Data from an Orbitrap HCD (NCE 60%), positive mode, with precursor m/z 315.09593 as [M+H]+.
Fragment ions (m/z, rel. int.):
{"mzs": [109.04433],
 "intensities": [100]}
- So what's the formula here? C17H15FN2OS
- In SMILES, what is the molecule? O=c1c2c3c(sc2ncn1Cc1ccc(F)cc1)CCCC3
